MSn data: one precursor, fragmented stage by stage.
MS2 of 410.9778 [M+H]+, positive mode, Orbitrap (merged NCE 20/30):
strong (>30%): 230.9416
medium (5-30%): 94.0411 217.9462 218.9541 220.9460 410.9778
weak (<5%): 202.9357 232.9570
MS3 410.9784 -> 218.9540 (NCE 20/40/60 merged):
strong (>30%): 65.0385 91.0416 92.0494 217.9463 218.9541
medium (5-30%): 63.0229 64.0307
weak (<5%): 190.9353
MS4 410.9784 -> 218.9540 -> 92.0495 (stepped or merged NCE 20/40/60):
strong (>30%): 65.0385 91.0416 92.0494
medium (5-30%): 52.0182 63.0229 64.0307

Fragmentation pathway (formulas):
C14H12IN4OS+ -(C8H6N3OS)-> C6H6IN+ -(I)-> C6H6N+
Neutral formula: C14H11IN4OS. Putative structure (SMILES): CC(=O)c1nnc(-c2cccs2)n1Nc1ccc(I)cc1.
